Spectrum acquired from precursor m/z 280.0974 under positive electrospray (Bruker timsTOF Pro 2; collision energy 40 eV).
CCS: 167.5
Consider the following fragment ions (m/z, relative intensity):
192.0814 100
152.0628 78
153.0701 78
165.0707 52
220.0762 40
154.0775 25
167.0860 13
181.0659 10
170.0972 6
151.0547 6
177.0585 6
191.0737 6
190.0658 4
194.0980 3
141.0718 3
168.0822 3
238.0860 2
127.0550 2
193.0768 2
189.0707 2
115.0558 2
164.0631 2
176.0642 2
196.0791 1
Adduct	[M+H]+
Formula	C17H13NO3
Name	3-{[1,1'-biphenyl]-4-yl}-5-methyl-1,2-oxazole-4-carboxylic acid
Smiles	c1cc(-c2noc(C)c2C(=O)O)ccc1-c1ccccc1
